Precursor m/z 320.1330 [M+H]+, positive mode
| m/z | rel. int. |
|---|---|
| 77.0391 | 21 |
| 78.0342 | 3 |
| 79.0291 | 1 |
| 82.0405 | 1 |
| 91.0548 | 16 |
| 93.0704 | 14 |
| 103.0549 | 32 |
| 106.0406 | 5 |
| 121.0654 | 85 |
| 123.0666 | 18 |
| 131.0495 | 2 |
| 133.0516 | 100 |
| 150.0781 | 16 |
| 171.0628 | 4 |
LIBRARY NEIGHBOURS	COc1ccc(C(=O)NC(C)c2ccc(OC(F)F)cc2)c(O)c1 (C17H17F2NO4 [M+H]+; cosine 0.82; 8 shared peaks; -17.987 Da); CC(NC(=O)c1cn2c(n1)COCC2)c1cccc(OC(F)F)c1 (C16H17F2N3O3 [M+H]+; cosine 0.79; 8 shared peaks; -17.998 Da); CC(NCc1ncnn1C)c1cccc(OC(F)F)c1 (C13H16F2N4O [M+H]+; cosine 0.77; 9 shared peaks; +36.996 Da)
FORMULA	C15H15F2N5O
GROUPS	benzene ring, pyrazole, pyrimidine
SMILES	CC(Nc1ncnc2nn(C)cc12)c1ccc(OC(F)F)cc1
NAME	N-{1-[4-(difluoromethoxy)phenyl]ethyl}-2-methyl-2H-pyrazolo[3,4-d]pyrimidin-4-amine
INSTRUMENT	Bruker timsTOF Pro 2
COLLISION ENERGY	60 eV
